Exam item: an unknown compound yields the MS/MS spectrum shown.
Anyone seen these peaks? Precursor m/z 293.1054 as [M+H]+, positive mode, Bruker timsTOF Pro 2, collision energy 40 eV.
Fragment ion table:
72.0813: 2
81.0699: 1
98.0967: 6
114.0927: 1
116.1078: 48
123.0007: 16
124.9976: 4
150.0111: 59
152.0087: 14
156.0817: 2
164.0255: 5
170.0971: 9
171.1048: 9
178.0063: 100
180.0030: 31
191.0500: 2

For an [M+H]+ ion, the uncharged species has mass 293.1054 - 1.0073 = 292.0981 Da.
Accurate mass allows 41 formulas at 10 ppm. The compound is C15H17ClN2O2 (+0.9 ppm, 8 rings plus double bonds).
With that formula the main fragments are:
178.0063 C9H5ClNO+, loss of C6H13NO
150.0111 C8H5ClN+, loss of C7H13NO2
116.1078 C6H14NO+, loss of C9H4ClNO
98.0967 C6H12N+, loss of C9H6ClNO2
Rough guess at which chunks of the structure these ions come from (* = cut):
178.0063 *C(=O)c1[nH]c2ccccc2c1Cl
150.0111 *c1[nH]c2ccccc2c1Cl
116.1078 *N1CCOC(C)(C)C1
We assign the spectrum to 3-chloro-2-(2,2-dimethylmorpholine-4-carbonyl)-1H-indole, formula C15H17ClN2O2, SMILES N1(C(=O)c2[nH]c3ccccc3c2Cl)CCOC(C)(C)C1.
